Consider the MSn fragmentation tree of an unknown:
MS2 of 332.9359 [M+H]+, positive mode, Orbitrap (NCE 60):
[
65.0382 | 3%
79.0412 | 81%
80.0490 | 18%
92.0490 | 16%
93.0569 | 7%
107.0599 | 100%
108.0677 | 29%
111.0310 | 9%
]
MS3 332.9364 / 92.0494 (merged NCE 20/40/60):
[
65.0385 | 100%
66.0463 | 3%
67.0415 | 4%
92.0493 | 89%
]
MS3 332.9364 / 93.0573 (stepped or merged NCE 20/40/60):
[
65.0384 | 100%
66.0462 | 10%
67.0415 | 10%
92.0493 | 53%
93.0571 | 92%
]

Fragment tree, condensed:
C10H10BrN2O2S2+, minus C4H4BrNO2S2 gives C6H6N+
C10H10BrN2O2S2+, minus C4H3BrNO2S2 gives C6H7N+
Proposed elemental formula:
C10H9BrN2O2S2
Can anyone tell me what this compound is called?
5-bromo-N-(3-pyridinylmethyl)-2-thiophenesulfonamide
Structure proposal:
O=S(=O)(NCc1cccnc1)c1ccc(Br)s1
